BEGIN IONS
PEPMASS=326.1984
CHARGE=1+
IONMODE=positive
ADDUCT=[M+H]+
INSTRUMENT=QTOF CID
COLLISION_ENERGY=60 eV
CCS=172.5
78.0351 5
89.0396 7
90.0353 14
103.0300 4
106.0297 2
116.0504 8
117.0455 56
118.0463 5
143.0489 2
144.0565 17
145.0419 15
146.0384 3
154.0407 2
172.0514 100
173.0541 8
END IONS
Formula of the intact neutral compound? C18H23N5O. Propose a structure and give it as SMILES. O=C(c1cccnc1-n1cccn1)N1CCN(C2CCCC2)CC1.
